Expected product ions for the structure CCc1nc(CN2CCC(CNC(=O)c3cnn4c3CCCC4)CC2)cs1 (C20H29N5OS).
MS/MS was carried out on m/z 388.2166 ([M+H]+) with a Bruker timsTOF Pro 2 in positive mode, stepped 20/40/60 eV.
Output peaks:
- 30-100%: 149.0715 [C8H9N2O+]	388.2175 [C20H30N5OS+]
- 5-30%: 70.9953	126.0376 [C6H8NS+]	223.1270 [C12H19N2S+]
- 0-5%: 121.0399 [C6H5N2O+]	248.1220 [C13H18N3S+]
